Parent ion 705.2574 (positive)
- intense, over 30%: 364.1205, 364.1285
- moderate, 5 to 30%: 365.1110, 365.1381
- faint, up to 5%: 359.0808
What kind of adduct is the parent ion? [2M+Na]+. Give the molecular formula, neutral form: C16H18F3N3O2. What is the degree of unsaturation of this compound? 8. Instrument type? Bruker timsTOF Pro 2. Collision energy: 20 eV. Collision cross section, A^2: 258.4.
